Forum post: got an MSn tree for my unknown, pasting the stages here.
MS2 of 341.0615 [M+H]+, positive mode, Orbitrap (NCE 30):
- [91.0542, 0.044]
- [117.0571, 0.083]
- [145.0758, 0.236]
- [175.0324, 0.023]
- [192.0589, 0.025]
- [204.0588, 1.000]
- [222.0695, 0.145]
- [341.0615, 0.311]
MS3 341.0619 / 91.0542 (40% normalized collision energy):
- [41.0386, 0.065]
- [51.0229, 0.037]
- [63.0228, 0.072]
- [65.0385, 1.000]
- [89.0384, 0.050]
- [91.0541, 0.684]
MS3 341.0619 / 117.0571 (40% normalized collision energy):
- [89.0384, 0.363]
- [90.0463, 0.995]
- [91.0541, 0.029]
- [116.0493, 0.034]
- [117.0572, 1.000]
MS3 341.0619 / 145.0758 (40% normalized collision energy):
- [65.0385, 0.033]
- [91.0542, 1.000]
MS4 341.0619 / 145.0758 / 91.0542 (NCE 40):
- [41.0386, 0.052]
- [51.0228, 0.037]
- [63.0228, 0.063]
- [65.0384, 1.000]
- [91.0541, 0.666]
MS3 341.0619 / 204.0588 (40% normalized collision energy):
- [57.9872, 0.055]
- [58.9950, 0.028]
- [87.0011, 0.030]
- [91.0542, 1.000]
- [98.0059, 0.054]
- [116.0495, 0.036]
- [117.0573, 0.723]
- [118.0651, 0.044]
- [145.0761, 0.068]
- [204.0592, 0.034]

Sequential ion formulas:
C17H14ClN4S+, minus C10H7ClN4S gives C7H7+
C17H14ClN4S+, minus C9H7ClN3S gives C8H7N+
Give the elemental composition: C17H13ClN4S. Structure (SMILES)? Clc1ccc(C2=CSc3nnc(Cc4ccccc4)n3N2)cc1.
